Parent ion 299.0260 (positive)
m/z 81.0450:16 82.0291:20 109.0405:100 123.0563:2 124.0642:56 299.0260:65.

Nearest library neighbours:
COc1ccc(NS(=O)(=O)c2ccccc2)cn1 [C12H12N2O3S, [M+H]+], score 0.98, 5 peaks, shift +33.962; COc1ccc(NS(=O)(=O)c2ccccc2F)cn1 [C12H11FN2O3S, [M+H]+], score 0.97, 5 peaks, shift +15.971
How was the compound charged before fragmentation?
[M+H]+
Which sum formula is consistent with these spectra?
C12H11ClN2O3S
What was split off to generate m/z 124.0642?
C6H4ClO2S
Enter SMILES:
c1(OC)ccc(NS(=O)(=O)c2ccc(Cl)cc2)cn1
Instrument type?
Bruker timsTOF Pro 2
Collision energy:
stepped 20/40/60 eV
CCS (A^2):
166.4
